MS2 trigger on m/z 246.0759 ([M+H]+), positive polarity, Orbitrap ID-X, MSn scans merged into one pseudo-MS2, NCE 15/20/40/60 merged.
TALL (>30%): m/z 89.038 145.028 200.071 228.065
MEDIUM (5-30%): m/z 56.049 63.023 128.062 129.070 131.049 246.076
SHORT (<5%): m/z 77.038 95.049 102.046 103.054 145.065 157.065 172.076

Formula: C13H11NO4
Fragments: 228.065 C13H10NO3+; 200.071 C12H10NO2+; 172.076 C11H10NO+; 145.028 C9H5O2+; 103.054 C8H7+; 89.038 C7H5+; 77.038 C6H5+; 56.049 C3H6N+
Diagnostic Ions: 77.038 = phenyl
Rdbe: 9
Groups: carboxylic acid; amide; benzene ring; furan
Smiles: O=C(NC1(C(=O)O)CC1)c1cc2ccccc2o1
